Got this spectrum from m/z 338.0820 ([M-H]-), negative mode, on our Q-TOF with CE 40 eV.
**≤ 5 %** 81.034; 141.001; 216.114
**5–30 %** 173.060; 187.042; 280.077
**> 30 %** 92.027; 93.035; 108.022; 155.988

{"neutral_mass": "339.0889", "precursor_ion": "C14H16N3O5S-", "fragments": "280.077 C12H14N3O3S-; 93.035 C6H5O-", "formula": "C14H17N3O5S", "rdbe": "8", "groups": "carboxylic acid, aniline nitrogen, sulfonamide, benzene ring, pyrazole", "name": "2-(4-{[1-(propan-2-yl)-1H-pyrazol-3-yl]sulfamoyl}phenoxy)acetic acid", "smiles": "CC(C)n1ccc(NS(=O)(=O)c2ccc(OCC(=O)O)cc2)n1"}
